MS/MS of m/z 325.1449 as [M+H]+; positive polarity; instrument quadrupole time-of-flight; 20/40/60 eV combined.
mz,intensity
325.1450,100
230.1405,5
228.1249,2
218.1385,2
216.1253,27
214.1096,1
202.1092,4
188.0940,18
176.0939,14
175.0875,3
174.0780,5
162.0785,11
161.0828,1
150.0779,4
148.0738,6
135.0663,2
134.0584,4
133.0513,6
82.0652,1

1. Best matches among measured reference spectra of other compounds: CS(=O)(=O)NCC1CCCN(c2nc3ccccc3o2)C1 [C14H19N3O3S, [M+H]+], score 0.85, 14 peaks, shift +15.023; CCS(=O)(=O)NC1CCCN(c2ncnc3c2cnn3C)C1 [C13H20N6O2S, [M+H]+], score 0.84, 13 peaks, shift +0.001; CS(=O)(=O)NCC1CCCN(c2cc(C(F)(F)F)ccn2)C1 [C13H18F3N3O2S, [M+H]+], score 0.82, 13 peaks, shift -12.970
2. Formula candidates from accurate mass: C13H20N6O2S (+2.4 ppm), C15H26F2OS2 (-5.2 ppm), C10H21F5N4S (-9.5 ppm), C10H22Cl2N8 (+9.8 ppm); 49 CHNOPSFCl formulas within 10 ppm
3. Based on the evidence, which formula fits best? C13H20N6O2S
4. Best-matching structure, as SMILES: Cn1ncc2c(N3CCCC(CNS(C)(=O)=O)C3)ncnc21
